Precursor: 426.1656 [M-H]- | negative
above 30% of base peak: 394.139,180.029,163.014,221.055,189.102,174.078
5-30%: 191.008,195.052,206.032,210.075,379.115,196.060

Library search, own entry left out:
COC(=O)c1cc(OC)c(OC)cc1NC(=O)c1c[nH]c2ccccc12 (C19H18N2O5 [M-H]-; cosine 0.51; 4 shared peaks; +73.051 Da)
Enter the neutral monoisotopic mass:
427.1743
Which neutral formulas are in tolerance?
C15H30FN5O4S2 (+1.3 ppm), C18H26F5N3OS (+2.8 ppm), C16H23F2N9OS (+3.4 ppm), C22H25N3O6 (-3.4 ppm); 73 CHNOPSFCl formulas within 5 ppm
State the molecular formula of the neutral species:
C22H25N3O6
Exercise: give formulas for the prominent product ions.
394.139 C21H20N3O5-, 221.055 C10H9N2O4-, 210.075 C10H12NO4-, 195.052 C9H9NO4-, 189.102 C11H13N2O-
Elucidated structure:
COC(=O)c1cc(OC)c(OC)cc1NC(=O)NCCc1c[nH]c2ccc(OC)cc12
What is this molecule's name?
methyl 4,5-dimethoxy-2-({[2-(5-methoxy-1H-indol-3-yl)ethyl]carbamoyl}amino)benzoate
Instrument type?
Orbitrap ID-X
Which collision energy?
merged NCE 15/20/60
